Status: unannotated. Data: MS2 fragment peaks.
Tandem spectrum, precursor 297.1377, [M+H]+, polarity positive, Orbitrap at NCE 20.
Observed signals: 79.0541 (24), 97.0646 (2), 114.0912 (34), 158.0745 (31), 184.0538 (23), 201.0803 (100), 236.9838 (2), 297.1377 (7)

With [M+H]+ as the ion type, we get M = 297.1377 - 1.0073 = 296.1304.
Taking C13H20N4O2S from the 14 candidates at 5 ppm (-0.9 ppm error, RDBE 6).
Which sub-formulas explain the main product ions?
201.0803 C7H13N4OS+, loss of C6H8O
184.0538 C7H10N3OS+, loss of C6H11NO
158.0745 C6H12N3S+, loss of C7H9NO2
114.0912 C6H12NO+, loss of C7H9N3OS
79.0541 C6H7+, loss of C7H14N4O2S
Substructure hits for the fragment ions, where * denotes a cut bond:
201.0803 *NC(=O)Nc1nc(C(C)(C)C)ns1
184.0538 *C(=O)Nc1nc(C(C)(C)C)ns1
158.0745 *Nc1nc(C(C)(C)C)ns1
114.0912 *NC1C=CC(CO)C1
Solution: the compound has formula C13H20N4O2S and SMILES CC(C)(C)c1nsc(NC(=O)NC2C=CC(CO)C2)n1.
Stereo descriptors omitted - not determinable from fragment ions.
